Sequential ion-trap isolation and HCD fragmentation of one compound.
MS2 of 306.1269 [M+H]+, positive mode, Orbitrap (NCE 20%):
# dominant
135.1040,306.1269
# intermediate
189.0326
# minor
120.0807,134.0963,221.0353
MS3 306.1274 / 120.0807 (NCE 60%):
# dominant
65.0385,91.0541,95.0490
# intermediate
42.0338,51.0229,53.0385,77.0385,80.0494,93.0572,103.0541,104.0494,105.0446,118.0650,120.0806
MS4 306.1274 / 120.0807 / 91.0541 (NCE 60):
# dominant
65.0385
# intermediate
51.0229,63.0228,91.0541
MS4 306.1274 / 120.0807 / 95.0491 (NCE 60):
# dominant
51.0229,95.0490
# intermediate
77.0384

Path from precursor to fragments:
C15H20N3O2S+, minus C7H10N2O2S gives C8H10N+, minus CH3N gives C7H7+
So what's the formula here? C15H19N3O2S. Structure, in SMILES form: CCc1cccc(C)c1NS(=O)(=O)c1cnc2n1CCC2.
